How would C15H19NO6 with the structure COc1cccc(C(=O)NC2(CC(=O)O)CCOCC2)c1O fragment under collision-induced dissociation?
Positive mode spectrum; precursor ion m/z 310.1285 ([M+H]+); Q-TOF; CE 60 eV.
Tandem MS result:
151.0400;100 "C8H7O3+"
108.0217;96 "C6H4O2+"
136.0164;65
77.0396;23 "C6H5+"
93.0343;20 "C6H5O+"
95.0501;8 "C6H7O+"
110.0369;7 "C6H6O2+"
80.0270;7 "C5H4O+"
